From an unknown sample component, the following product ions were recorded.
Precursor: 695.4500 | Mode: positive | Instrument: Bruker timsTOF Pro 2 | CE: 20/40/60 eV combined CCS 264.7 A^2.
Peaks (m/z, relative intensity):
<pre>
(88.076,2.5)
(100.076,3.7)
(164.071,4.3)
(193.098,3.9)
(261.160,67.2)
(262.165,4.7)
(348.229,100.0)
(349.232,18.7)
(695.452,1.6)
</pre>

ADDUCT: [2M+H]+
NEUTRAL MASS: 347.2209
PRECURSOR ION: C38H59N6O6+
FRAGMENTS: 348.229 C19H30N3O3+; 261.160 C15H21N2O2+; 193.098 C10H13N2O2+; 164.071 C9H10NO2+; 100.076 C5H10NO+
DIAGNOSTIC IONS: 100.076 = methylene-morpholinium
FORMULA: C19H29N3O3
RDBE: 7
GROUPS: amide; tertiary amine; pyridine; piperidine; morpholine
SMILES: C1COCCN1C1(C)CCN(C(=O)c2cc(O)nc(C(C)C)c2)CC1
